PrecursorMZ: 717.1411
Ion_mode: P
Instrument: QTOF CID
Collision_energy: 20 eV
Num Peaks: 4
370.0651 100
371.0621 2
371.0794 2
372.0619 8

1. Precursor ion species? [2M+Na]+
2. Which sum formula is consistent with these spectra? C16H17N3O2S2
